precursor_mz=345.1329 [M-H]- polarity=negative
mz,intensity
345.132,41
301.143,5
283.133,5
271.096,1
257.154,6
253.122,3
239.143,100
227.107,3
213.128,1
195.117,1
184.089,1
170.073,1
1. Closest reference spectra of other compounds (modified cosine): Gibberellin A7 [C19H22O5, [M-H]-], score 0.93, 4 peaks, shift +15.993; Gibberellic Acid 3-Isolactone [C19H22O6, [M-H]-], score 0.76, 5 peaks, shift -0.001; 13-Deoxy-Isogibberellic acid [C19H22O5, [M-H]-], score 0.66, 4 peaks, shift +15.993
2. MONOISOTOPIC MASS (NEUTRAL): 346.1416
3. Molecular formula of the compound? C19H22O6
4. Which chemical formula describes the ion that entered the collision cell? C19H21O6-
5. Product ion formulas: 283.133 C18H19O3-, 257.154 C17H21O2-, 239.143 C17H19O-
6. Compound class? Prenol lipids / Diterpenoids
7. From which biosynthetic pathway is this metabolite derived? Terpenoids > Diterpenoids > Gibberellins
8. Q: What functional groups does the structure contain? carboxylic acid, lactone, alcohol
9. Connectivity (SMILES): C=C1CC23CC1C(O)CC2C12C=CC(O)C(C)(C(=O)O1)C2C3C(=O)O
10. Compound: Gibberellin A30
11. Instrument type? Orbitrap ID-X
12. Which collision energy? NCE 20
